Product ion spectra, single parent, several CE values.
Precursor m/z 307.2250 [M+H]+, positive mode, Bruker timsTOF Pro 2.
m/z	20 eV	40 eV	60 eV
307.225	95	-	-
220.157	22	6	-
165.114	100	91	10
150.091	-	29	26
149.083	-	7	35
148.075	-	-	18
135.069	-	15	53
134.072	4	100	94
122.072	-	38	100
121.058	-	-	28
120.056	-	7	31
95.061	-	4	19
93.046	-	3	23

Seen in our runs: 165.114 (C8H13N4+) tops the low-energy scan, 122.072 (C6H8N3+) tops the high-energy scan.
fragments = 220.157 C11H18N5+, 165.114 C8H13N4+, 150.091 C9H12NO+, 149.083 C7H9N4+, 135.069 C6H7N4+, 134.072 C7H8N3+, 122.072 C6H8N3+, 120.056 C6H6N3+
formula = C15H26N6O
smiles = CC(C)NC(=O)CN1CCN(c2nccnc2N(C)C)CC1
